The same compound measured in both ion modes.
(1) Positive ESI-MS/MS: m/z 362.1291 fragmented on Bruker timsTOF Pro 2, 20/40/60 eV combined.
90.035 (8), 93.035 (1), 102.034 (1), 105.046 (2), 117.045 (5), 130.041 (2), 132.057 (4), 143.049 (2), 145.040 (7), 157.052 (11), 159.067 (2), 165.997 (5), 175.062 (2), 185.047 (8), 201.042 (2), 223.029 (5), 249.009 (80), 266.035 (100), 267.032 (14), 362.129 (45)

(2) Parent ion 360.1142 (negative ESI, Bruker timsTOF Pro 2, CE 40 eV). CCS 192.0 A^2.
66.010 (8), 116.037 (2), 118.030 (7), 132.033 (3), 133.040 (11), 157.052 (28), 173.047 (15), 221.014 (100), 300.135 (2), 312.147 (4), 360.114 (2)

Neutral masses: 361.1218 from 362.1291 as [M+H]+; 361.1215 from 360.1142 as [M-H]-.
Q: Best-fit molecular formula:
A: C16H19N5O3S
Q: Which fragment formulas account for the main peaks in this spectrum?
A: from the [M+H]+ precursor, 267.032 C13H7N4OS+; 266.035 C9H8N5O3S+; 249.009 C9H5N4O3S+; 185.047 C9H5N4O+; 157.052 C8H5N4+
Q: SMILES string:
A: CC1CCC(NC(=O)c2nc3n(n2)-c2ccccc2S(=O)(=O)N3)CC1
